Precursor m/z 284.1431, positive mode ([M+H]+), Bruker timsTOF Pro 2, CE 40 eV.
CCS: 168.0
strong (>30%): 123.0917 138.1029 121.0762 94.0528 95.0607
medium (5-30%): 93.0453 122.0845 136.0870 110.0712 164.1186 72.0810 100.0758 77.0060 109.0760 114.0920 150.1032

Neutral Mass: 283.1354
Precursor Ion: C13H22N3O2S+
Fragments: 138.1029 C7H12N3+; 136.0870 C7H10N3+; 123.0917 C7H11N2+; 122.0845 C7H10N2+; 121.0762 C7H9N2+; 95.0607 C5H7N2+; 94.0528 C5H6N2+; 93.0453 C5H5N2+
Formula: C13H21N3O2S
Rdbe: 5
Smiles: CCn1cc(C2CS(=O)CCN2C(=O)C(C)C)cn1
Name: 3-(1-ethyl-1H-pyrazol-4-yl)-4-(2-methylpropanoyl)-1lambda4-thiomorpholin-1-one
